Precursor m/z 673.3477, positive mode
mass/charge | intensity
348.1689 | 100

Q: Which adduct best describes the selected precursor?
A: [2M+Na]+
Q: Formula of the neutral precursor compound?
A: C19H23N3O2
Q: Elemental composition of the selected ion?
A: C38H46N6NaO4+
Q: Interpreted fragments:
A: 348.1689 C19H23N3NaO2+
Q: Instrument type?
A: Bruker timsTOF Pro 2
Q: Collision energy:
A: 40 eV
Q: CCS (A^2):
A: 254.8
